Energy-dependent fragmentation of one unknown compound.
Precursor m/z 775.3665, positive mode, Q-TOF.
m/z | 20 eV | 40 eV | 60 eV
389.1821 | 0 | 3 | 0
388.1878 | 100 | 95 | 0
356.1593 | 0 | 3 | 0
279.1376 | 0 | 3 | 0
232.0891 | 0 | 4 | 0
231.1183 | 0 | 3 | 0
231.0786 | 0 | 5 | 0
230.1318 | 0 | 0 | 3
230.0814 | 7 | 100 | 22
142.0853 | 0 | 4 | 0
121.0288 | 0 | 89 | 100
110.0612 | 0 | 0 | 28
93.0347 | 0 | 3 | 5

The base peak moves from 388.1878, C20H26N3O5+, at the lowest energy to 121.0288, C7H5O2+, at the highest.
ADDUCT: [2M+H]+
FORMULA: C20H25N3O5
SMILES: COC(=O)N1CCC(NC(=O)c2ccc(OCc3c(C)noc3C)cc2)CC1
